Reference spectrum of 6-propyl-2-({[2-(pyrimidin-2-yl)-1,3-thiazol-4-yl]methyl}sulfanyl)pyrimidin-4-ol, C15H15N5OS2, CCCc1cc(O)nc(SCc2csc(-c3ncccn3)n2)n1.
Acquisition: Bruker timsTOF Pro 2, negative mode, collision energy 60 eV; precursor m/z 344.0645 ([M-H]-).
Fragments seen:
100.953 18
108.033 58
126.038 8
135.055 50
137.074 17
140.003 17
140.007 18
147.053 11
162.013 28
169.043 9
177.013 16
177.021 10
190.019 30
205.041 34
205.046 41
208.000 100
231.042 15
231.988 27
280.032 15
281.038 11
CCS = 190.8
